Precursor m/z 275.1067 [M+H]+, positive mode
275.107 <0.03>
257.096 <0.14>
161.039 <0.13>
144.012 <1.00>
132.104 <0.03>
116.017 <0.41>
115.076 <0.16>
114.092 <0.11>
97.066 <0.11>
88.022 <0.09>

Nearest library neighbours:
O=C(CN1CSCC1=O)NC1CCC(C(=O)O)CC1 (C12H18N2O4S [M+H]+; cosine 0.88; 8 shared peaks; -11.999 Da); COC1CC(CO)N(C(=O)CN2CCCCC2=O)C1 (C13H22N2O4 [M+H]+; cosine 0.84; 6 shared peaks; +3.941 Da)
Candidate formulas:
C12H14N6S (-2.3 ppm), C11H18N2O4S (+2.5 ppm), C14H17F3S (-3.2 ppm), C8H16F2N2O6 (+6.5 ppm), C9H15FN6OS (-6.5 ppm); 35 CHNOPSFCl formulas within 10 ppm
Molecular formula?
C11H18N2O4S
Assign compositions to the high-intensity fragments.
144.012 C5H6NO2S+, 116.017 C4H6NOS+, 115.076 C6H11O2+
Proposed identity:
4-methyl-4-[2-(4-oxo-1,3-thiazolidin-3-yl)acetamido]pentanoic acid
Output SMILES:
CC(C)(CCC(=O)O)NC(=O)CN1CSCC1=O
MS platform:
Bruker timsTOF Pro 2
Which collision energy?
20 eV
CCS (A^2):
161.1
